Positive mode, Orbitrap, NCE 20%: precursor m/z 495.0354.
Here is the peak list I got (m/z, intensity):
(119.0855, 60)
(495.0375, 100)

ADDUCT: [M+H]+
NEUTRAL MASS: 494.0277
FORMULA: C24H16BrFN2O4
GROUPS: carboxylic acid, amide, benzene ring, aryl fluoride, aryl bromide
SMILES: O=C(O)Cc1ccc2oc(-c3ccc(NC(=O)C=Cc4ccc(Br)cc4)c(F)c3)nc2c1
